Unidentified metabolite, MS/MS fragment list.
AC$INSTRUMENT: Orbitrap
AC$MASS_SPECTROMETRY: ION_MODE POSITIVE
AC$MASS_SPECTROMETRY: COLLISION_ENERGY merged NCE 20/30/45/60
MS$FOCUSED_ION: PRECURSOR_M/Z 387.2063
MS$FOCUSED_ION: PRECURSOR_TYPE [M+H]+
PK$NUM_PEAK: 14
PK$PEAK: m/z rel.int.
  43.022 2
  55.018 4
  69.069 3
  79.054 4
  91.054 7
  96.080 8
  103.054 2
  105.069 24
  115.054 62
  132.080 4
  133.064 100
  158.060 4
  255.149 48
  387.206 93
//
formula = C25H26N2O2
groups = benzene ring
smiles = CCC(CC)(C1=NC2c3ccccc3CC2O1)C1=NC2c3ccccc3CC2O1
